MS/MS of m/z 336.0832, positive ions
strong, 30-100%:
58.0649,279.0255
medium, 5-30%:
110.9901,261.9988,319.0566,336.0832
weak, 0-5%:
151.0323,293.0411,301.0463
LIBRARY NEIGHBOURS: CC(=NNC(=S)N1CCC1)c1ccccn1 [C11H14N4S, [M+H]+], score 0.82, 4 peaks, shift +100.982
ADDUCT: [M+H]+
NEUTRAL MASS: 335.0762
CANDIDATE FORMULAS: C15H17N3O2S2 (-0.9 ppm), C15H14F5NS (-2.4 ppm), C8H14F4N5O3P (-3.3 ppm), C11H17ClF3NO5 (+3.5 ppm), C9H23Cl2N5S2 (-3.8 ppm); 42 CHNOPSFCl formulas within 5 ppm
FORMULA: C15H17N3O2S2
PRECURSOR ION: C15H18N3O2S2+
FRAGMENTS: 319.0566 C15H15N2O2S2+, 279.0255 C12H11N2O2S2+, 58.0649 C3H8N+
NEUTRAL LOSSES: H3N (ammonia) to 319.0566
SMILES: CCN1CCc2c(sc(NC(=O)c3cccs3)c2C(N)=O)C1
INSTRUMENT: Orbitrap ID-X
COLLISION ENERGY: NCE 15%
